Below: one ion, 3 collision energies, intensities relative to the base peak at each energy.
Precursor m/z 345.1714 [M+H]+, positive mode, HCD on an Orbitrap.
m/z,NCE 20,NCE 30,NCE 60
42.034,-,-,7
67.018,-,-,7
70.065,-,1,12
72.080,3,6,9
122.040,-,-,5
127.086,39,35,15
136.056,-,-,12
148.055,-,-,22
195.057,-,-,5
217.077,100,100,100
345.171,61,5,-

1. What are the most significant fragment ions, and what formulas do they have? 217.077 C12H10FN2O+; 127.086 C6H11N2O+; 70.065 C4H8N+
2. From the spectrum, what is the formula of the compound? C18H21FN4O2
3. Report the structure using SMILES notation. Cc1nn(-c2ccc(F)cc2)c(C)c1C(=O)N1CC(=O)N(C)C(C)C1
